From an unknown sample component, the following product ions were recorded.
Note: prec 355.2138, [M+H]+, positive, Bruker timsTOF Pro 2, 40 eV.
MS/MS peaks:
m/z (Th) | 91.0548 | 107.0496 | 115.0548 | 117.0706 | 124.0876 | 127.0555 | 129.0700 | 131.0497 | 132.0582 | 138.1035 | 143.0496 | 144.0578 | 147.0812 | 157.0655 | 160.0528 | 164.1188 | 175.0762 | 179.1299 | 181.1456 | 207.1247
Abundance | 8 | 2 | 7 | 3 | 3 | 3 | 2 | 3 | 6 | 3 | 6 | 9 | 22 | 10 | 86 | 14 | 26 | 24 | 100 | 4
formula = C20H26N4O2
smiles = CCc1nc(C2CCN(C(=O)C3CC3c3cccc(OC)c3)CC2)n[nH]1
name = 4-(5-ethyl-1H-1,2,4-triazol-3-yl)-1-[2-(3-methoxyphenyl)cyclopropanecarbonyl]piperidine
